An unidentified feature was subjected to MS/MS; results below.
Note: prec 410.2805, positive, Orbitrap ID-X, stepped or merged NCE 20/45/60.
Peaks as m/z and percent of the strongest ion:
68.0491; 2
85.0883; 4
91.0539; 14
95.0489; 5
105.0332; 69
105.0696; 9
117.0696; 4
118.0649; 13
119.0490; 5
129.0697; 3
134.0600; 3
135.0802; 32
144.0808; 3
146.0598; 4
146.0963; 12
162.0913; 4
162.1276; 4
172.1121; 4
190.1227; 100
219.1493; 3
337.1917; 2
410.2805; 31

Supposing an [M+H]+ ion, M works out to 410.2805 - 1.0073 = 409.2732 Da.
Mass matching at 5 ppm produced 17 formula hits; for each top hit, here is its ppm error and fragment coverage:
C25H35N3O2 +0.7 ppm, 100%
C22H36FN3O3 -2.1 ppm, 100%
C23H40NO3P -3.3 ppm, 99%
C18H32FN9O +4.5 ppm, 99%
Coverage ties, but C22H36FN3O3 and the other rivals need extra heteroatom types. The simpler C25H35N3O2 is right (+0.7 ppm; RDBE 10).
Taking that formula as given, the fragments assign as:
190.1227 C12H16NO+, loss of C13H20N2O
135.0802 C9H11O+, loss of C16H25N3O
118.0649 C8H8N+, loss of C17H28N2O2
105.0332 C7H5O+, loss of C18H31N3O; benzoyl
91.0539 C7H7+, loss of C18H29N3O2; benzyl/tropylium
Pieces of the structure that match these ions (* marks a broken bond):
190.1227 *C(=O)c1ccc(CN(CC)CC)cc1
135.0802 *CCc1ccccc1OC
105.0332 *c1ccccc1OC
The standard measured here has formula C25H35N3O2 and structure CCN(CC)Cc1ccc(C(=O)N(CCc2ccccc2OC)C2CCNC2)cc1.
